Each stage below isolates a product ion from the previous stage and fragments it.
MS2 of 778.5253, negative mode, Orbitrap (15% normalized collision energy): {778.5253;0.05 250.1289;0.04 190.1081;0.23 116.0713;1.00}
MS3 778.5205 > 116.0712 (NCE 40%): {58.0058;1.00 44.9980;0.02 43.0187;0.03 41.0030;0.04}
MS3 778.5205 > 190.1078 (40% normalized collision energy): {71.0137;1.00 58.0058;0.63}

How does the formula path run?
C42H72N3O10- -(C37H62N2O8)-> C5H10NO2-
C42H72N3O10- -(C34H56N2O6)-> C8H16NO4-
Adduct	[M+HCOO]-
Formula	C41H71N3O8
Class	Organic oxygen compounds / Organooxygen compounds
Name	Tildipirosin
Smiles	CCC1OC(=O)CC(O)C(C)C(OC2OC(C)C(O)C(N(C)C)C2O)C(CCN2CCCCC2)CC(C)C(=O)C=CC(C)=CC1CN1CCCCC1
